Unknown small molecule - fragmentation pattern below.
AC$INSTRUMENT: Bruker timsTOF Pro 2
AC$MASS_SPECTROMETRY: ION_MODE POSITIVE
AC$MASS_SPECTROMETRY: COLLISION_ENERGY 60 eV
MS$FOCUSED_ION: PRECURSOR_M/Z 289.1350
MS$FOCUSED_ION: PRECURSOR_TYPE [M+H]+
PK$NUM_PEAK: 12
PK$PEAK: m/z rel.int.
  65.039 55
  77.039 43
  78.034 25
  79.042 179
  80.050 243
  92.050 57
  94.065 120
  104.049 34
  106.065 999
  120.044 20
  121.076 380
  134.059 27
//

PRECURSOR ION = C16H18FN2O2+
FRAGMENTS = 121.076 C7H9N2+, 106.065 C7H8N+, 80.050 C5H6N+
FORMULA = C16H17FN2O2
RDBE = 9
GROUPS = amide, benzene ring, pyridine, aryl fluoride
SMILES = CC(Oc1ccccc1F)C(=O)NC(C)c1ccncc1
